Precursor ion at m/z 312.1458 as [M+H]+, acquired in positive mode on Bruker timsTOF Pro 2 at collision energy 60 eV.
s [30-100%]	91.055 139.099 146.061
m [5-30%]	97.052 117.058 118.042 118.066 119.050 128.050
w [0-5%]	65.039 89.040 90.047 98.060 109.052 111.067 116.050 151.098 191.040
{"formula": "C16H17N5O2", "smiles": "C1CCc2nnc(NC(=O)CN3Cc4ccccc4C3=O)n2C1"}
